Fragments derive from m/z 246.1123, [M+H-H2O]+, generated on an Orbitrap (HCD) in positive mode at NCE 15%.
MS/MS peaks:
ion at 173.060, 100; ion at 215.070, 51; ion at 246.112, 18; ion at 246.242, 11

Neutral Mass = 263.1158
Formula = C14H17NO4
Smiles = COc1ccc(C2C(C(=O)O)CCC(=O)N2C)cc1
